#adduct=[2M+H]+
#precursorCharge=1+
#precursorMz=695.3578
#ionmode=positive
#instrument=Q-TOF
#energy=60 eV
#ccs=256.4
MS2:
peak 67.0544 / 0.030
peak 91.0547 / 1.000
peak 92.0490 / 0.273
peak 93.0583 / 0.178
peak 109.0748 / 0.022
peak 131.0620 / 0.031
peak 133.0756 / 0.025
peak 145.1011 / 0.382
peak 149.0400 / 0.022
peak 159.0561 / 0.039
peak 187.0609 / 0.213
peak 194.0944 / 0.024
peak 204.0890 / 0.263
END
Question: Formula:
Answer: C20H21N5O
Question: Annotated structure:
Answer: O=C(NC(c1ccccc1)C1CCC1)c1cn(Cc2cccnc2)nn1
